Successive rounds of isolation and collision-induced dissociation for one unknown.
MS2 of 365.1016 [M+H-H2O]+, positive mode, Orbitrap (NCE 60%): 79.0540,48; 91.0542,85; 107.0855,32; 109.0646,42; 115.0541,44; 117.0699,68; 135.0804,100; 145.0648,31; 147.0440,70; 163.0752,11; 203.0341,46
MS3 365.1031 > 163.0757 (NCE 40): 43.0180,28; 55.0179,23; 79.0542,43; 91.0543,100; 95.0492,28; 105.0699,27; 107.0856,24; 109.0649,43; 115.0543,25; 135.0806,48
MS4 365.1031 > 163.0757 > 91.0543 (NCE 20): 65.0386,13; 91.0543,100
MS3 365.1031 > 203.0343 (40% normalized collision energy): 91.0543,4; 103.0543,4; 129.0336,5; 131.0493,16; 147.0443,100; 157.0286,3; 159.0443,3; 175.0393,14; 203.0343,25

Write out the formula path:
C21H17O6+ -(C11H6O4)-> C10H11O2+ -(C3H4O2)-> C7H7+
C21H17O6+ -(C10H10O2)-> C11H7O4+
Elemental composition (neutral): C21H18O7. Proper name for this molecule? 2',3'-Epoxyindicolactone. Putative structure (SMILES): c1cc(=O)oc2c(OCC3OC3(C)CC3C=C(C)C(=O)O3)c3occc3cc12.
